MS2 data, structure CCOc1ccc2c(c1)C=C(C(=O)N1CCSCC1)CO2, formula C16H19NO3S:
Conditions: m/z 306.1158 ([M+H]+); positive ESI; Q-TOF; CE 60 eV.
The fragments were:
{"ms2": [[65.0392, 61, "C5H5+"], [77.0394, 57, "C6H5+"], [91.0552, 424, "C7H7+"], [118.0424, 60, "C8H6O+"], [119.0499, 154, "C8H7O+"], [147.0454, 999, "C9H7O2+"], [175.0762, 35, "C11H11O2+"]]}
CCS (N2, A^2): 175.6
